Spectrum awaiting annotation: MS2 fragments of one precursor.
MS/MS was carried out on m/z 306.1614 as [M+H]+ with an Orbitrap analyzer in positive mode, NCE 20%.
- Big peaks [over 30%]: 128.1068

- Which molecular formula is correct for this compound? C16H20FN3O2
- Resolved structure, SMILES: Cc1cc(-c2noc(C(C)N3CCOC(C)C3)n2)ccc1F
